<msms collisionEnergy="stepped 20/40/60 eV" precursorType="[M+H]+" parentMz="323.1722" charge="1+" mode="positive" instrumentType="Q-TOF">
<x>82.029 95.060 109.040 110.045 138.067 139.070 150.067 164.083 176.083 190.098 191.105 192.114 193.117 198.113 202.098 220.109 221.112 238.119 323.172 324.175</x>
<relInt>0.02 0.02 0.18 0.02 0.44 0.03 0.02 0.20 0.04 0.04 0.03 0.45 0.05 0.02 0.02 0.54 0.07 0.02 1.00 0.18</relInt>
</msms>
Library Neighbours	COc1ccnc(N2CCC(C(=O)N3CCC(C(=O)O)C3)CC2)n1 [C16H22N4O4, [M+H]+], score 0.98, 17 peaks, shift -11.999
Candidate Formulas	C15H22N4O4 (+2.5 ppm), C13H27N2O5P (-2.6 ppm), C13H27FN4S2 (-3.7 ppm), C15H22F4N2O (-5.9 ppm), C17H26ClF3 (-8.0 ppm); 27 CHNOPSFCl formulas within 10 ppm
Formula	C15H22N4O4
Fragments	220.109 C11H14N3O2+; 192.114 C10H14N3O+; 190.098 C10H12N3O+; 176.083 C9H10N3O+; 164.083 C8H10N3O+; 138.067 C6H8N3O+; 109.040 C5H5N2O+
Smiles	C1(C(=O)N(C)CCC(=O)O)CCN(c2nccc(OC)n2)CC1
